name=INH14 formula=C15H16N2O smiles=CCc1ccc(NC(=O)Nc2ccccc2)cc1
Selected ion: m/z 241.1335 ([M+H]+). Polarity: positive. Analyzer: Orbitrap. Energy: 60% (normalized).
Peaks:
77.038 6 C6H5+
92.049 3 C6H6N+
93.057 21 C6H7N+
93.069 3 C7H9+
94.065 100 C6H8N+
95.049 27
105.044 5 C6H5N2+
120.081 4 C8H10N+
122.096 6 C8H12N+
